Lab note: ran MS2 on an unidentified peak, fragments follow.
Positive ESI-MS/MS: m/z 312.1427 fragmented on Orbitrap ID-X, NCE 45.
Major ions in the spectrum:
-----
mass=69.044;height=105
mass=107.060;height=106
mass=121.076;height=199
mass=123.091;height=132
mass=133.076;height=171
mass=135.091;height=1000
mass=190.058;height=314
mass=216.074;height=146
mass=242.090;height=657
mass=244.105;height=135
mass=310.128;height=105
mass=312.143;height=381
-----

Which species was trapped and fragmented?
[M+H]+
Determine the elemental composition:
C14H16F3N5
Resolved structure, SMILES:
Cc1cc(C(F)(F)F)nc(N2CCC(c3ncc[nH]3)CC2)n1
